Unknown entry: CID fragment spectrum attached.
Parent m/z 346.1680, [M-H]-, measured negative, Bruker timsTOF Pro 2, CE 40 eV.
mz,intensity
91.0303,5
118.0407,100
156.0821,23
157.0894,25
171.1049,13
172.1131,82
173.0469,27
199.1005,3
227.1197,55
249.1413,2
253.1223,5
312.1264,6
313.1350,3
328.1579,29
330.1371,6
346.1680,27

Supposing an [M-H]- ion, M works out to 346.1680 + 1.0073 = 347.1753 Da.
Mass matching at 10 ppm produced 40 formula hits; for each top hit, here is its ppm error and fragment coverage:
C17H22FN5O2 -1.4 ppm, 99%
C20H21N5O +1.9 ppm, 99%
C18H26N3O2P -2.8 ppm, 93%
C17H25N5OS -7.8 ppm, 97%
Tied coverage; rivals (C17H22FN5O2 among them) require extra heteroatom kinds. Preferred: C20H21N5O, +1.9 ppm, RDBE 13.
Explaining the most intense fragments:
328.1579 C20H18N5-, loss of water (H2O)
227.1197 C14H15N2O-, loss of C6H5N3
173.0469 C8H5N4O-, loss of C12H15N
172.1131 C12H14N-, loss of C8H6N4O
157.0894 C11H11N-, loss of C9H9N4O
156.0821 C11H10N-, loss of C9H10N4O
118.0407 C6H4N3-, loss of C14H16N2O
Bond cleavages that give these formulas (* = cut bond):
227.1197 *CNC(=O)c1cc2ccc(C(C)(C)C)cc2[nH]1
173.0469 *C(=O)NCc1nnc2ccccn12
172.1131 *c1cc2ccc(C(C)(C)C)cc2[nH]1
118.0407 *c1nnc2ccccn12
Identified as N(Cc1nnc2ccccn12)C(=O)c1cc2ccc(C(C)(C)C)cc2[nH]1 (molecular formula C20H21N5O).
